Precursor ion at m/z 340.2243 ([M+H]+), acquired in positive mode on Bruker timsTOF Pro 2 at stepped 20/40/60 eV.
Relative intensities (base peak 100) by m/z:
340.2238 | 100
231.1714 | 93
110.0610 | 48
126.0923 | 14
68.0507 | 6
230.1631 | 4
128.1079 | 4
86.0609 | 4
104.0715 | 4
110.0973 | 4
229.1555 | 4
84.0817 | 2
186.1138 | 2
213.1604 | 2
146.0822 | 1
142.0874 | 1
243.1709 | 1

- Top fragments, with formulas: 231.1714 C11H23N2O3+, 126.0923 C7H12NO+, 110.0610 C6H8NO+
- Predicted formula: C17H29N3O4
- Equivalents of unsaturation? 5
- Connectivity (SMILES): Cc1noc(C)c1CN1CC(COCC(=O)N(C)C)OC(C)(C)C1
- Putative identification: 2-({4-[(3,5-dimethyl-1,2-oxazol-4-yl)methyl]-6,6-dimethylmorpholin-2-yl}methoxy)-N,N-dimethylacetamide
